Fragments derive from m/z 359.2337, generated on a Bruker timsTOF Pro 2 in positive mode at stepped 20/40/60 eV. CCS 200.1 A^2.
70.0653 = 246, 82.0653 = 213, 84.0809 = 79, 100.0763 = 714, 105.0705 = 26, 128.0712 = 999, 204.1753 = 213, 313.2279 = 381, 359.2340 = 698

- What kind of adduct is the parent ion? [M+H]+
- Predicted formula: C21H30N2O3
- Please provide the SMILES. Cc1ccc(CCC2CCN(C(=O)CN3CCCC3C(=O)O)CC2)cc1
- Proper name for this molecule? 1-(2-{4-[2-(4-methylphenyl)ethyl]piperidin-1-yl}-2-oxoethyl)pyrrolidine-2-carboxylic acid
